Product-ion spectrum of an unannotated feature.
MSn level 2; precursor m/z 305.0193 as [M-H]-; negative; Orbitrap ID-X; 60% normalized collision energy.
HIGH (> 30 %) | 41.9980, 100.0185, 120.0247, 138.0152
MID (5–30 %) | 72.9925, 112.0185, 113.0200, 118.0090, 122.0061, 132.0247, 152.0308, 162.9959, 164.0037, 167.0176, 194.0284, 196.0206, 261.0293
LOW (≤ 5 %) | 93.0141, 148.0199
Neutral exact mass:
306.0275
Fragment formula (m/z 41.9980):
CNO-
Assign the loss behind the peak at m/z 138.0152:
C7H5NO2S
Best-fit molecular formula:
C14H8F2N2O2S
What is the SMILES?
O=C(Nc1cc(-c2ccsc2)no1)c1ccc(F)c(F)c1
